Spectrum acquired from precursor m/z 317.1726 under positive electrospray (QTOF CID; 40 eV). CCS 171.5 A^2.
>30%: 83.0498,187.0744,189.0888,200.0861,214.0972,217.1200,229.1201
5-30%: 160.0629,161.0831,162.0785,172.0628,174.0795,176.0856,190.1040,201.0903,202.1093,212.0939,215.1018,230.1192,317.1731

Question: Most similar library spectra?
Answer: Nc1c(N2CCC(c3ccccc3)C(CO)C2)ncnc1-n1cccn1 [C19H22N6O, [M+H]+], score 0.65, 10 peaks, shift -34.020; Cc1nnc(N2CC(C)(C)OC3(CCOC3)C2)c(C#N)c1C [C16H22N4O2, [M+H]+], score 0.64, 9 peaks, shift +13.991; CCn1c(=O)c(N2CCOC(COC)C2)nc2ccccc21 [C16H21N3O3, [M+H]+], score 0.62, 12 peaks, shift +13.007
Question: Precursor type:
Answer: [M+H]+
Question: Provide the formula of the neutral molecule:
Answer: C15H20N6O2
Question: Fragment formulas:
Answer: 229.1201 C11H13N6+; 217.1200 C10H13N6+; 214.0972 C12H12N3O+; 189.0888 C8H9N6+; 83.0498 C5H7O+
Question: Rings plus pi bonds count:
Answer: 9
Question: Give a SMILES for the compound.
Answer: CC1CN(c2ncnc(-n3cccn3)c2N)CC2(CCOC2)O1
